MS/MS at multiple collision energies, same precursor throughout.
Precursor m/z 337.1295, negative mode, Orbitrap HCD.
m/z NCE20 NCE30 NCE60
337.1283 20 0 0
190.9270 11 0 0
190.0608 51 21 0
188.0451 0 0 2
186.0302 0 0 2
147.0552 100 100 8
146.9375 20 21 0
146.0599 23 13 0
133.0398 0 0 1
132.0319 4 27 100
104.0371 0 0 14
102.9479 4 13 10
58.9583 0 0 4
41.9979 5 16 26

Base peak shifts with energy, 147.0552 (C8H7N2O-) first, then 132.0319 (C7H4N2O-) at the top of the ramp.
Adduct: [M-H]-
Fragments: 190.0608 C9H8N3O2-; 147.0552 C8H7N2O-; 132.0319 C7H4N2O-; 104.0371 C6H4N2-; 41.9979 CNO-
Formula: C18H18N4O3
Smiles: COc1ccn2ncc(C(=O)NC(Cc3ccccc3)C(N)=O)c2c1
